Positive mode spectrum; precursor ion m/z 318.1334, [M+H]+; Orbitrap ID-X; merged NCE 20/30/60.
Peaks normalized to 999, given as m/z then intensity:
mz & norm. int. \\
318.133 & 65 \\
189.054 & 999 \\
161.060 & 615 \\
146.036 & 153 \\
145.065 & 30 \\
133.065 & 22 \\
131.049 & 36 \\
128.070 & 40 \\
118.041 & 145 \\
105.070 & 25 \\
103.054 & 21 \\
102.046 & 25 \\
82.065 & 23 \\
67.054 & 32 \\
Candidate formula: C17H19NO5
Which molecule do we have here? 1-(6-methoxy-2H-chromene-3-carbonyl)piperidine-4-carboxylic acid
SMILES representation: COc1ccc2c(c1)C=C(C(=O)N1CCC(C(=O)O)CC1)CO2
